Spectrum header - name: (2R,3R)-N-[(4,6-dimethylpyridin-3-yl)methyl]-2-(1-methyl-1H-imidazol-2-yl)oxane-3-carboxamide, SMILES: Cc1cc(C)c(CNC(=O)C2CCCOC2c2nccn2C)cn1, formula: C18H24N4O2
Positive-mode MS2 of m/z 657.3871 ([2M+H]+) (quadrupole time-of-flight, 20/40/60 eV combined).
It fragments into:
329.198   100% "C18H25N4O2+"
193.097   26% "C10H13N2O2+"
167.118   25% "C9H15N2O+"
120.081   3% "C8H10N+"
CCS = 244.0
